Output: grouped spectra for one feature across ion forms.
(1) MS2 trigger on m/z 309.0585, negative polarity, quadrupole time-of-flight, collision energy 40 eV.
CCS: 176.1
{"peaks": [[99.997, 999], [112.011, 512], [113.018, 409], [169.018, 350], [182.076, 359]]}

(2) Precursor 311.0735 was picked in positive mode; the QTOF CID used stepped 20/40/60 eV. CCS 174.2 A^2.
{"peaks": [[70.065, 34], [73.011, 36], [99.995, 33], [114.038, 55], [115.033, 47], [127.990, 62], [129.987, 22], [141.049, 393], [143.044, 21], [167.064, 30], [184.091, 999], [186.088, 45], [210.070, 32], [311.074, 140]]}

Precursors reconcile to 310.0658 from 309.0585 as [M-H]-, 310.0662 from 311.0735 as [M+H]+.
What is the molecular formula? C13H15ClN4OS
Main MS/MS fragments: from the [M+H]+ precursor, 184.091 C8H14N3S+, 141.049 C6H9N2S+, 127.990 C5H3ClNO+, 115.033 C4H7N2S+, 70.065 C4H8N+
Structure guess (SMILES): N1(c2nc(C)cs2)CCN(C(=O)c2cc(Cl)c[nH]2)CC1
